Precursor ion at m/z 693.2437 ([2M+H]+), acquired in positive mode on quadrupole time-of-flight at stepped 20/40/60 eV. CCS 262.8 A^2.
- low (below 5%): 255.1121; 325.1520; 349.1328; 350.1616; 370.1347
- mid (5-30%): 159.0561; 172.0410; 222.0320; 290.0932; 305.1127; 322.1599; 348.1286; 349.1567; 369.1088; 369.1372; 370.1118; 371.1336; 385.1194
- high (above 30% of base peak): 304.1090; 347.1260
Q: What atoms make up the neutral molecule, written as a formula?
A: C18H14N6O2
Q: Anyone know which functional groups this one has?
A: amide; benzene ring
Q: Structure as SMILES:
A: Cn1nnnc1-c1cccc(NC(=O)c2cc(-c3ccccc3)on2)c1
Q: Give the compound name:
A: N-[3-(1-methyl-1H-1,2,3,4-tetrazol-5-yl)phenyl]-5-phenyl-1,2-oxazole-3-carboxamide
